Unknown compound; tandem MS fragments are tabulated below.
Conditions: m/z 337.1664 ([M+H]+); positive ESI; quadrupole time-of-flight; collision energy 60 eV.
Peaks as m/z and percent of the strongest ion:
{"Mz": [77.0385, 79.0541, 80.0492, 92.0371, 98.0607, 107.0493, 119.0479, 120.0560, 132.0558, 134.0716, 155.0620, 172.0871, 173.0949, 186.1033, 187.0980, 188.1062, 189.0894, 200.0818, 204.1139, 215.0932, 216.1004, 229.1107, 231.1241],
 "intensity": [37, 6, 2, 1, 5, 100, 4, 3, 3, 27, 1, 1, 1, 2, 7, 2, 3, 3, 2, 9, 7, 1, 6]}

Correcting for [M+H]+, the parent compound comes out at 337.1664 - 1.0073 = 336.1591 Da.
Formula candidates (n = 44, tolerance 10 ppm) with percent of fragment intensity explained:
C12H20N10S -0.6 ppm, 100%
C19H20N4O2 +1.5 ppm, 100%
C14H21ClN8 +4.0 ppm, 100%
Peak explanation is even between C19H20N4O2 and C12H20N10S. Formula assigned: C19H20N4O2 (+1.5 ppm, RDBE 12).
Top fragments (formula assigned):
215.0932 C11H11N4O+, loss of C8H10O
187.0980 C10H11N4+, loss of C9H10O2
107.0493 C7H7O+, loss of C12H14N4O; hydroxybenzyl
79.0541 C6H7+, loss of C13H14N4O2
77.0385 C6H5+, loss of C13H16N4O2; phenyl
So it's CCc1cc(=O)[nH]c(-c2ccc(N(C)Cc3ccc(O)cc3)nc2)n1, which fits C19H20N4O2.
